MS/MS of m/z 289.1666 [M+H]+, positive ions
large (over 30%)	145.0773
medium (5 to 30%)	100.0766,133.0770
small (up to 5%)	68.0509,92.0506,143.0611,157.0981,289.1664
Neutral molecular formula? C15H20N4O2
What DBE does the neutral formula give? 8
Inferred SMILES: COC1CC(C(N)=O)N(Cc2cnc3c(C)cccn23)C1
MS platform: Bruker timsTOF Pro 2
Energy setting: stepped 20/40/60 eV
Collision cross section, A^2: 160.4
